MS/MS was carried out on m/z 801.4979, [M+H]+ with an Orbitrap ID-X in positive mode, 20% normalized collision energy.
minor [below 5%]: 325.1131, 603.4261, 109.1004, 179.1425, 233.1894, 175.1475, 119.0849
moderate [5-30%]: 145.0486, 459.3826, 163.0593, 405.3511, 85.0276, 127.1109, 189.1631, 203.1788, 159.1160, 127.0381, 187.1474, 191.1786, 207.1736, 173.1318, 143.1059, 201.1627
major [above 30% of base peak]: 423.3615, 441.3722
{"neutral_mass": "800.4922", "precursor_ion": "C42H73O14+", "fragments": "459.3826 C30H51O3+; 441.3722 C30H49O2+; 423.3615 C30H47O+; 405.3511 C30H45+; 163.0593 C6H11O5+; 145.0486 C6H9O4+; 127.1109 C8H15O+; 85.0276 C4H5O2+", "formula": "C42H72O14", "rdbe": "7", "class": "Lipids and lipid-like molecules > Steroids and steroid derivatives > Steroidal glycosides", "groups": "alcohol; glycoside; steroid-type tetracycle", "smiles": "CC(CCC(O)C(C)(C)O)C1CCC2(C)C3CC=C4C(CCC(OC5OC(COC6OC(CO)C(O)C(O)C6O)C(O)C(O)C5O)C4(C)C)C3(C)C(O)CC12C", "name": "Mogroside II-A2"}
